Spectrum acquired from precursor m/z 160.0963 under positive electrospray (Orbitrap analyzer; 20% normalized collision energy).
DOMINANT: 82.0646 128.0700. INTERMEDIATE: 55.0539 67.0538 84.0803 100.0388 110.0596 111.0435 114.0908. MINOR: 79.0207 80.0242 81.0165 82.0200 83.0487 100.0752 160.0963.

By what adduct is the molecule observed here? [M+H]+. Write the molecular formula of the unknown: C7H13NO3. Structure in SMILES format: COC1(C(N)C(=O)O)CCC1.
